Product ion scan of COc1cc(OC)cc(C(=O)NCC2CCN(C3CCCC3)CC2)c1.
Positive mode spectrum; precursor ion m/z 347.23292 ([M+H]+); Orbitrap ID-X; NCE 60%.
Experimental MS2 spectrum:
165.05436; 100 (C9H9O3+) | 98.09602; 51 (C6H12N+) | 155.06986; 37 | 166.15883; 17 (C11H20N+) | 122.03584; 8 (C7H6O2+) | 69.06950; 7 (C5H9+) | 91.05382; 6 (C7H7+) | 137.05952; 5 (C8H9O2+) | 125.05933; 4 (C7H9O2+) | 96.08037; 3 (C6H10N+)
